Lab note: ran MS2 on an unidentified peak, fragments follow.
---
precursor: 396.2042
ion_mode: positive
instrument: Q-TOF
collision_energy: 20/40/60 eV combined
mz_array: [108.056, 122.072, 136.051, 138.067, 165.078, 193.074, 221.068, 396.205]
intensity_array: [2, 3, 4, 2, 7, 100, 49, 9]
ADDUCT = [M+H]+
FORMULA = C21H25N5O3
SMILES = C1CCCC1(CNC(=O)Cn1c(=O)c2c(ncn2C)n(C)c1=O)c1ccccc1
